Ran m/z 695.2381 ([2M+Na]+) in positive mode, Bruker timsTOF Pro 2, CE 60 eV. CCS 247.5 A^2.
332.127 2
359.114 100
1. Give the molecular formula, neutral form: C17H21ClN2O3
2. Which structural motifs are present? amide, lactam, alcohol, benzene ring, aryl chloride
3. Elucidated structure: O=C(CN1CCCCC(O)C1=O)N1CCc2cc(Cl)ccc2C1
